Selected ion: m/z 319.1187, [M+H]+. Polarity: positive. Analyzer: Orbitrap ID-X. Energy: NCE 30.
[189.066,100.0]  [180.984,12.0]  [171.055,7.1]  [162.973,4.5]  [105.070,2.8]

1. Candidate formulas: C18H22OS2 (+0.7 ppm), C18H14N4O2 (-0.8 ppm), C10H24ClN2O5P (+0.9 ppm), C9H20ClFN4O5 (+2.5 ppm); 33 CHNOPSFCl formulas within 5 ppm
2. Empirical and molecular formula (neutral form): C18H14N4O2
3. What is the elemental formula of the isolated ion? C18H15N4O2+
4. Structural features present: methoxy; benzene ring; pyrazole
5. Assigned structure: COc1ccccc1-c1noc(-c2cc(-c3ccccc3)n[nH]2)n1
6. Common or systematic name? 3-(2-methoxyphenyl)-5-(3-phenyl-1H-pyrazol-5-yl)-1,2,4-oxadiazole
